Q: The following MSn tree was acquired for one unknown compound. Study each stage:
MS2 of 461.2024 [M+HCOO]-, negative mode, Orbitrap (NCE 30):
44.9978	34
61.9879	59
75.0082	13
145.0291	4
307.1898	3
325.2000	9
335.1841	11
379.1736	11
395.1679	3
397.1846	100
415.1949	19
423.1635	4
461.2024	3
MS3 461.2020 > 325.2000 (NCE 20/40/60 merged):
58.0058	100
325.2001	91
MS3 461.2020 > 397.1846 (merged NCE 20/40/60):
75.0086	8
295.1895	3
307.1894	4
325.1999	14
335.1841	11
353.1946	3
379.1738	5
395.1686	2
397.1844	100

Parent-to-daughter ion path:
C21H33O11- -(C3H4O6)-> C18H29O5-
C21H33O11- -(CH4O3)-> C20H29O8-
1. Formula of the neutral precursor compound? C20H32O9
2. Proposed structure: C12C(O)C(O)C(C)C3(O)C(O)C(=O)OC(CC4C(C)(O)CC(O)C(O)C41C)C23C
3. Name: (1beta,2alpha,4xi,5xi,9xi,11alpha,12alpha,13xi,15beta)-1,2,4,11,12,14,15-Heptahydroxypicrasan-16-one
